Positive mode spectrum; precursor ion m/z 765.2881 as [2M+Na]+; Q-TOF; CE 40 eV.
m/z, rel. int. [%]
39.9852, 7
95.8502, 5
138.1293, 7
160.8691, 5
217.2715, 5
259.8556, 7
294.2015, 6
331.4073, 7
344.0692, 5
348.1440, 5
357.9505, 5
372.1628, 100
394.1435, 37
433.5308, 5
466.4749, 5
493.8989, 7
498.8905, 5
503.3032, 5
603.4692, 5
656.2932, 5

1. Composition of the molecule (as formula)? C14H24F3N3O3S
2. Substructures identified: sulfonamide, urea, pyrrolidine, trifluoromethyl
3. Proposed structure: CCNS(=O)(=O)C1CCN(C(=O)NCC2(C(F)(F)F)CCCC2)C1
